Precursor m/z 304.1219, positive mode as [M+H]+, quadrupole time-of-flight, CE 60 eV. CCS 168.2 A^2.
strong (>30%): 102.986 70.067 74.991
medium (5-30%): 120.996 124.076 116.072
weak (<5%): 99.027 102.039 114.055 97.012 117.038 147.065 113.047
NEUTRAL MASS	303.1140
PRECURSOR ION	C13H22NO5S+
FRAGMENTS	124.076 C7H10NO+, 120.996 C3H5O3S+, 116.072 C5H10NO2+, 114.055 C5H8NO2+, 102.986 C3H3O2S+, 99.027 C5H7S+, 74.991 C2H3OS+, 70.067 C4H8N+
DIAGNOSTIC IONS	70.067 = pyrrolinium (proline/pyrrolidine immonium)
FORMULA	C13H21NO5S
RDBE	4
GROUPS	carboxylic acid, amide, sulfone, pyrrolidine
SMILES	O=C(O)C1CCCN1C(=O)CCS(=O)(=O)C1CCCC1
